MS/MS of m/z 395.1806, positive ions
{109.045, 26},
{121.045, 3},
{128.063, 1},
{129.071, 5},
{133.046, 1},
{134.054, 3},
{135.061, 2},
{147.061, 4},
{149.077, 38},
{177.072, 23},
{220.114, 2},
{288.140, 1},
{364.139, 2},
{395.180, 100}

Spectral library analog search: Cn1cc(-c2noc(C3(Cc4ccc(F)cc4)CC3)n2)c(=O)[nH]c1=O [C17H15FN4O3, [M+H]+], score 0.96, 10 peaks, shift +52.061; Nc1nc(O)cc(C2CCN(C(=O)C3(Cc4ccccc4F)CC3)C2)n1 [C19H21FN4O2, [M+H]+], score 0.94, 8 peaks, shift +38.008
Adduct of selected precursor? [M+H]+
Formula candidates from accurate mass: C20H27FN2O3S (+1.7 ppm), C17H32Cl2N4S (+2.2 ppm), C23H23F5 (+3.4 ppm); 106 CHNOPSFCl formulas within 10 ppm
Neutral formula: C20H27FN2O3S
Putative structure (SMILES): O=C(N1CCOC2(CCS(=O)(=NC)CC2)C1)C1(Cc2ccccc2F)CC1
Instrument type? Bruker timsTOF Pro 2
CE: stepped 20/40/60 eV
CCS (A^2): 189.1
